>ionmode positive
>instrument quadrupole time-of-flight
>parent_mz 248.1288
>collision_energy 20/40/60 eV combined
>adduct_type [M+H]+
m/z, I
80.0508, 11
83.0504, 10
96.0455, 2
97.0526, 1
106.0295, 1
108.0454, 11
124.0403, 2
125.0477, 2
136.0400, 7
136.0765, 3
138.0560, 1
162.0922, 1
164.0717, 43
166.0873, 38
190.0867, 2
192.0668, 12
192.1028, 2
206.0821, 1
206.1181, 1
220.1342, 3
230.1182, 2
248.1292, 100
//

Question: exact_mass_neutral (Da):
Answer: 247.1208
Question: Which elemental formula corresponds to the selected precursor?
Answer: C14H18NO3+
Question: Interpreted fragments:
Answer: 220.1342 C13H18NO2+, 192.0668 C10H10NO3+, 166.0873 C9H12NO2+, 164.0717 C9H10NO2+, 136.0400 C7H6NO2+, 108.0454 C6H6NO+, 83.0504 C5H7O+, 80.0508 C5H6N+
Question: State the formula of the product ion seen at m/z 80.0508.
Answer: C5H6N+
Question: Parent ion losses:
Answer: CO (carbon monoxide) to 220.1342
Question: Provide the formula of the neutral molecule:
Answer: C14H17NO3
Question: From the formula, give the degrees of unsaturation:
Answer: 7
Question: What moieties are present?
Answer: amide; benzene ring
Question: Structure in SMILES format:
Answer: CC1CC1C(=O)Nc1ccc2c(c1)OCCCO2
